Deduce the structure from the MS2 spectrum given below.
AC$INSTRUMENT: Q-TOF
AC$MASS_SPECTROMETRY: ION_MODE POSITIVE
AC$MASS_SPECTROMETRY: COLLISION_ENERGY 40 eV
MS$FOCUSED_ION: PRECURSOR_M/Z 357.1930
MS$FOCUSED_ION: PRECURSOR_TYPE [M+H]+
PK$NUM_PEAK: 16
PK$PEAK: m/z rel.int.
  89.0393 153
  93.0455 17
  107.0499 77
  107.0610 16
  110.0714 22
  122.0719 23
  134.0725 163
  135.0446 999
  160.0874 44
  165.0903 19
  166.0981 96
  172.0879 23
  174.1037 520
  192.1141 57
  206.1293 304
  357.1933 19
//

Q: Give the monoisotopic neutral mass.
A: 356.1848
Q: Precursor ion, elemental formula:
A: C19H25N4O3+
Q: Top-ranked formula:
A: C19H24N4O3
Q: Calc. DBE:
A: 10
Q: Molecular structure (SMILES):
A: COC1CC(CNC(=O)c2cccc(CO)c2)N(c2cc(C)ncn2)C1
